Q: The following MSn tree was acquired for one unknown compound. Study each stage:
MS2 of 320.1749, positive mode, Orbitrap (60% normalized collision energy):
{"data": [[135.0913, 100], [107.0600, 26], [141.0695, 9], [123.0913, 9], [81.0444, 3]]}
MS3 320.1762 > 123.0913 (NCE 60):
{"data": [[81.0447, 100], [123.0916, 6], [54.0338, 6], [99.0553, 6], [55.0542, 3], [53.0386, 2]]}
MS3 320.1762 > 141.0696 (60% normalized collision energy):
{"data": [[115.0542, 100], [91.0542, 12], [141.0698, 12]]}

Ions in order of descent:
C20H22N3O+ -(C13H11NO)-> C7H11N2+
C20H22N3O+ -(C9H13N3O)-> C11H9+
{"adduct": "[M+H]+", "formula": "C20H21N3O", "smiles": "O=C(Cc1cccc2ccccc12)NCc1cnn2c1CCCC2"}
